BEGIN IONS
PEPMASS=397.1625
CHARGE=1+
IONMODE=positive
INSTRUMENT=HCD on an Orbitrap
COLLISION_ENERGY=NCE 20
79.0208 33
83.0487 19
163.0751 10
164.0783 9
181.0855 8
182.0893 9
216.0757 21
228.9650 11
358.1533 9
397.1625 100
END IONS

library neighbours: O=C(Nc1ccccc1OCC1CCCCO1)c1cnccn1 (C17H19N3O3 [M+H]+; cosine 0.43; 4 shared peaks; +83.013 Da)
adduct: [M+Na]+
formula: C21H26O6
fragments: 216.0757 C11H13NaO3+, 181.0855 C10H13O3+, 163.0751 C10H11O2+, 83.0487 C5H7O+
class: Lignans, neolignans and related compounds
np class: Shikimates and Phenylpropanoids; Lignans
groups: phenol, alcohol, methoxy, benzene ring
smiles: C=CCc1cc(OC)c(OC(C)C(O)c2ccc(O)c(OC)c2)c(OC)c1
name: Myrislignan
main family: Myristicaceae
